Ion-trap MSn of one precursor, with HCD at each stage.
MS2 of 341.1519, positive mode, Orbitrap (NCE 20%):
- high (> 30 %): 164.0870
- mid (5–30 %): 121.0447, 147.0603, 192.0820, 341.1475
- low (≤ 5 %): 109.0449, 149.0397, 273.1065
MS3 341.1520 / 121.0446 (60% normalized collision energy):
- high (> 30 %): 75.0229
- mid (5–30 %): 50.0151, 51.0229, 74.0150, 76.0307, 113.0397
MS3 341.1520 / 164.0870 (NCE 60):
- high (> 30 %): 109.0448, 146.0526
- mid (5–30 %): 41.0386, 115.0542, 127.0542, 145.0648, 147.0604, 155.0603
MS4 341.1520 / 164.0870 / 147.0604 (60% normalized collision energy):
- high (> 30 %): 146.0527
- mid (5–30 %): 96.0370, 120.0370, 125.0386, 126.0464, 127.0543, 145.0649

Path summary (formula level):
C17H18FN6O+, minus C9H12N6O gives C8H6F+
C17H18FN6O+, minus C7H7N5O gives C10H11FN+, minus H3N gives C10H8F+
adduct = [M+H]+
formula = C17H17FN6O
smiles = Cn1cc(-c2cn(C(C(=O)NC3CC3)c3ccc(F)cc3)nn2)cn1
